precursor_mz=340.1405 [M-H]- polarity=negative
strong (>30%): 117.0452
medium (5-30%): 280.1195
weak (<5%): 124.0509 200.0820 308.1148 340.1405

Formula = C17H19N5O3
Fragments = 280.1195 C15H14N5O-, 117.0452 C7H5N2-
Smiles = C(n1cnc2ccccc21)C(C)(NC(=O)Cn1cccn1)C(=O)OC
Instrument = Orbitrap ID-X
Collision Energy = 30% (normalized)
